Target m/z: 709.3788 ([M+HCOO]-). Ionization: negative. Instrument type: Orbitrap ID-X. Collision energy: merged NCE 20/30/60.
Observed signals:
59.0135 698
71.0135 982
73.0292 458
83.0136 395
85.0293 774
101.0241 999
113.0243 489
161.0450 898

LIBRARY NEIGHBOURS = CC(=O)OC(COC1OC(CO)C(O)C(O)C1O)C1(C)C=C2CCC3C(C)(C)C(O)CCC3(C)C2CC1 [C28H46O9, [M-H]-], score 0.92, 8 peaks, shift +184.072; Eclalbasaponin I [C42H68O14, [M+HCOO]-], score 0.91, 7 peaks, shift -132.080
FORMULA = C36H56O11
DIAGNOSTIC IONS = 113.0243 = hexuronic-acid or hexose ring fragment, 59.0135 = acetate or sugar cross-ring ion
CLASS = Lipids and lipid-like molecules / Steroids and steroid derivatives
SMILES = C=C(C)CCC(=O)C(C)(O)C1C(O)CC2(C)C3CC=C4C(CC(O)C(OC5OC(CO)C(O)C(O)C5O)C4(C)C)C3(C)C(=O)CC12C
